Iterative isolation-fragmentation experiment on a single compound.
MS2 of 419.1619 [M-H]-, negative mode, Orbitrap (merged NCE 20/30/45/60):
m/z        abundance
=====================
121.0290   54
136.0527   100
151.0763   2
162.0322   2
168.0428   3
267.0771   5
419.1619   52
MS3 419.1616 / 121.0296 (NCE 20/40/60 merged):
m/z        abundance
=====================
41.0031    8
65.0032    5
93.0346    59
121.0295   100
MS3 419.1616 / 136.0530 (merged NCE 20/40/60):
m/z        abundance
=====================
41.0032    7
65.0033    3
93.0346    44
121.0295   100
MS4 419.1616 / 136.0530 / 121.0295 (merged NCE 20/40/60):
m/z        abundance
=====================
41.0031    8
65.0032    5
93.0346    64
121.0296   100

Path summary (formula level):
C24H23N2O5-, minus C17H18N2O3 gives C7H5O2-
C24H23N2O5-, minus C16H15N2O3 gives C8H8O2-, minus CH3 gives C7H5O2-
Deduce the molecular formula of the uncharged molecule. C24H24N2O5
Give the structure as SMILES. COc1ccc(CC(=O)Nc2ccc3c(c2)CN(C(=O)c2ccco2)CC3)cc1OC
